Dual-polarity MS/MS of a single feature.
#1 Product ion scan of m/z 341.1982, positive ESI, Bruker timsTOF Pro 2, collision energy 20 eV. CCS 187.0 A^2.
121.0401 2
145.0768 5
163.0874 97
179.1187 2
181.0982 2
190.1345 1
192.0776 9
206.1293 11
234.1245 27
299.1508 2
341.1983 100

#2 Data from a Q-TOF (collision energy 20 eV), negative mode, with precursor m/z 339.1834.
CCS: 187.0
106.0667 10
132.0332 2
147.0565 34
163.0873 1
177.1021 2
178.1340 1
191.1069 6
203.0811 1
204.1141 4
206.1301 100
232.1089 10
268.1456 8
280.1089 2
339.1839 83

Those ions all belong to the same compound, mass 340.1909 from 341.1982 as [M+H]+, 340.1907 from 339.1834 as [M-H]-.
formula	C19H24N4O2
fragments	from the [M-H]- precursor, 232.1089 C12H14N3O2-; 206.1301 C11H16N3O-; 204.1141 C11H14N3O-; 147.0565 C8H7N2O-; 106.0667 C7H8N-
smiles	Cc1ccc(NC(=O)CN(C)C(=O)c2cccnc2NC(C)C)cc1
